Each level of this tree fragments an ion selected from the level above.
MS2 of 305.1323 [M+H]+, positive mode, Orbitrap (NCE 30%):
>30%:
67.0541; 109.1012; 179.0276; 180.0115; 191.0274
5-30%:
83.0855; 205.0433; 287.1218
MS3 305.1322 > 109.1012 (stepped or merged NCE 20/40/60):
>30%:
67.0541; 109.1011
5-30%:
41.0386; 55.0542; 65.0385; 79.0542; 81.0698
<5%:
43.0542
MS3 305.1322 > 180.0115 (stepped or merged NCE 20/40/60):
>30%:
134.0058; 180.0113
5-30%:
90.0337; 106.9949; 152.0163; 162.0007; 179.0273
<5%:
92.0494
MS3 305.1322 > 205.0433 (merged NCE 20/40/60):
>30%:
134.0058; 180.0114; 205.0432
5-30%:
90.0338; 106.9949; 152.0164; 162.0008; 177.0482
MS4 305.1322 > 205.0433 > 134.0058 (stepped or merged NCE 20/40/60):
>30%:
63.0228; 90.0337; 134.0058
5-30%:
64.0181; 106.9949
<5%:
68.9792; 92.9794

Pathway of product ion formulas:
C16H21N2O2S+ -(C8H8N2O2S)-> C8H13+
C16H21N2O2S+ -(C6H12O)-> C10H9N2OS+ -(C3H5NO)-> C7H4NS+
1. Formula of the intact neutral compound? C16H20N2O2S
2. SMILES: C1CCCCC1C(O)CNC(=O)c1nc2ccccc2s1
